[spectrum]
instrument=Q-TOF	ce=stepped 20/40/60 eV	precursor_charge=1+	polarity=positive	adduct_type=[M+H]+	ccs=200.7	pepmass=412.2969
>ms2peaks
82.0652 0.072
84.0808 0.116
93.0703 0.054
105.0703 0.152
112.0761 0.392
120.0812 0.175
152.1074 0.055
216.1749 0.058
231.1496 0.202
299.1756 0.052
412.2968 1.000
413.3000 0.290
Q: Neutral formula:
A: C25H37N3O2
Q: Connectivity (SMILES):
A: CC1CC(C)CN(Cc2ccccc2CNC(=O)C2CCN(C(=O)C3CC3)CC2)C1
